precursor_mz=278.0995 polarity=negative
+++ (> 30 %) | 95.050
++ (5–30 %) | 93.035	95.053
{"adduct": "[M-H]-", "formula": "C15H15F2NO2", "groups": "amide; benzene ring; furan; aryl fluoride", "smiles": "Fc1cc(C(C)NC(=O)CCc2ccco2)ccc1F", "instrument": "Bruker timsTOF Pro 2", "collision_energy": "40 eV", "ccs": "164.8"}
